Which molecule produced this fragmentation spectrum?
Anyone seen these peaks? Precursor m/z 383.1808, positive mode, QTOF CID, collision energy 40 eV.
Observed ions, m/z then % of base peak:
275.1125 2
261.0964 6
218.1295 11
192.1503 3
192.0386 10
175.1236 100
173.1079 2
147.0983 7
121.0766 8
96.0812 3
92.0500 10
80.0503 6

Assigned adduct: [M+H]+. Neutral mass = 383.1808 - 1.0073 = 382.1735 Da.
My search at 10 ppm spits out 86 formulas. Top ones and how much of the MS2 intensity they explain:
C19H25ClF2N4 -0.2 ppm, 100%
C14H22F4N6O2 -1.3 ppm, 100%
C17H21F3N6O +1.6 ppm, 100%
C20H20F2N6 +4.6 ppm, 100%
C19H22N6O3 -4.7 ppm, 100%
Coverage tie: C17H21F3N6O and C20H20F2N6. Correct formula C17H21F3N6O, mass error +1.6 ppm, RDBE 9.
My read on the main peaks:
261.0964 C10H12F3N4O+, loss of C7H10N2
218.1295 C12H16N3O+, loss of C5H6F3N3
192.0386 C6H5F3N3O+, loss of C11H17N3
92.0500 C6H6N+, loss of C11H16F3N5O
Fragment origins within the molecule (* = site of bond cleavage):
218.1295 *C(=O)NC1CCN(Cc2ccncc2)CC1
192.0386 *C(=O)Nc1cnn(CC(F)(F)F)c1
92.0500 *Cc1ccncc1
The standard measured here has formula C17H21F3N6O and structure O=C(Nc1cnn(CC(F)(F)F)c1)NC1CCN(Cc2ccncc2)CC1.
Closely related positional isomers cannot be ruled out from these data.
